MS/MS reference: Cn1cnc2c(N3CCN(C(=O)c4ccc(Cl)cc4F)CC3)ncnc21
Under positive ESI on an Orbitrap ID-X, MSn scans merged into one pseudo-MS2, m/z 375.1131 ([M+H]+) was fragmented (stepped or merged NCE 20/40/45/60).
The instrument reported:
mz,I
74.0151,14.0
108.9839,38.7
128.9901,8.0
147.0007,8.3
156.9851,100.0
156.9961,34.1
176.0931,11.8
375.1128,24.2
